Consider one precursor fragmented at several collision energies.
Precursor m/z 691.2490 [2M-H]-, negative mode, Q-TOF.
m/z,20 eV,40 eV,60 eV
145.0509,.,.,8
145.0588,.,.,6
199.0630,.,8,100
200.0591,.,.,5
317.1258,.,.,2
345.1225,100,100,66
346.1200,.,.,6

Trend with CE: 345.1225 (C17H13N8O-) dominant early, 199.0630 (C10H7N4O-) dominant late.
What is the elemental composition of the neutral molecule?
C17H14N8O
SMILES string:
Cc1nc(-c2cccc(NC(=O)c3ccnc(-n4cncn4)c3)c2)n[nH]1
What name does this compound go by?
N-[3-(5-methyl-1H-1,2,4-triazol-3-yl)phenyl]-2-(1H-1,2,4-triazol-1-yl)pyridine-4-carboxamide
